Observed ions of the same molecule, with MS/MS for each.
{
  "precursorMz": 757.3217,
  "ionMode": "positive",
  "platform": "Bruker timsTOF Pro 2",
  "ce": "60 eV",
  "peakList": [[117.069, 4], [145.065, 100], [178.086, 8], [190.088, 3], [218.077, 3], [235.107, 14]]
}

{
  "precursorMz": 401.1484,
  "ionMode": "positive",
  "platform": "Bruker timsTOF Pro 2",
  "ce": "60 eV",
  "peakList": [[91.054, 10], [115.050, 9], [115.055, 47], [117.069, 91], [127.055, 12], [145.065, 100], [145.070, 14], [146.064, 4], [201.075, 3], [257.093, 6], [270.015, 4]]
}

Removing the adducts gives 378.1572 from 757.3217 as [2M+H]+; 378.1592 from 401.1484 as [M+Na]+.
Formula: C22H22N2O4
Fragments: from the [M+Na]+ precursor, 145.065 C10H9O+, 127.055 C10H7+, 117.069 C9H9+, 115.055 C9H7+, 91.054 C7H7+
Smiles: CC(NC(=O)COc1cccc(N2CCCC2=O)c1)c1cc2ccccc2o1
